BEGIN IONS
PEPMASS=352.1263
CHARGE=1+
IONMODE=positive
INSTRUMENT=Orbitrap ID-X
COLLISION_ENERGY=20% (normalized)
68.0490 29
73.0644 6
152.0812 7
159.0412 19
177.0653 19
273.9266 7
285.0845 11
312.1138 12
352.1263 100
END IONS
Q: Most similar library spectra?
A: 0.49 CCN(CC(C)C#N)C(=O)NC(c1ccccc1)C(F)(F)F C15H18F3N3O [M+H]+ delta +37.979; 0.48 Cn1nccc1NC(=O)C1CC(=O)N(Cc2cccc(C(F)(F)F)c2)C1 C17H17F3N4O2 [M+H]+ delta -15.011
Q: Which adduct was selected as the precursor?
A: [M+H]+
Q: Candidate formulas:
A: C12H17ClF3N7 (+1.2 ppm), C17H16F3N3O2 (-1.2 ppm), C10H22FNO11 (+3.8 ppm); 42 CHNOPSFCl formulas within 5 ppm
Q: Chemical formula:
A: C17H16F3N3O2
Q: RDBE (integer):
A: 10
Q: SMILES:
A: O=C(NCc1cccc(C(F)(F)F)c1)c1ncoc1C1C2CNC1C2
